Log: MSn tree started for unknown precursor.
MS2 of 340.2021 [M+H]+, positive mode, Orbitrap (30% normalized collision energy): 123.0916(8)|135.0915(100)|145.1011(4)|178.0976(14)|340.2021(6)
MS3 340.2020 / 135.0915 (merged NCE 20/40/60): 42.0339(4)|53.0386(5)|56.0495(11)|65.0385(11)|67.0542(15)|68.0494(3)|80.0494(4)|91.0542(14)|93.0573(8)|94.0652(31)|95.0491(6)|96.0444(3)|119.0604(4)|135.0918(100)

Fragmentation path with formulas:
C20H26N3O2+, minus C12H15NO2 gives C8H11N2+
What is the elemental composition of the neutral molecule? C20H25N3O2. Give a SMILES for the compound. Cn1nc(C2CC2)cc1CNC(=O)C1CCCOC1c1ccccc1.
